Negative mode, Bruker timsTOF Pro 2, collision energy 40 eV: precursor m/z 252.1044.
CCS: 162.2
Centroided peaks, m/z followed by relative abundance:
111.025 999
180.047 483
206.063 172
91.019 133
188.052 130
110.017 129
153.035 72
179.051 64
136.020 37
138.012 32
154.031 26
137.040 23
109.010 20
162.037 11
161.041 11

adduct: [M-H]-
neutral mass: 253.1114
precursor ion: C13H15FNO3-
fragments: 206.063 C11H9FNO2-, 188.052 C11H7FNO-, 180.047 C9H7FNO2-, 111.025 C6H4FO-, 91.019 C6H3O-
formula: C13H16FNO3
rdbe: 6
groups: amide; phenol; benzene ring; aryl fluoride
smiles: c1(O)cc(F)ccc1C(=O)NC1CC(OCC)C1
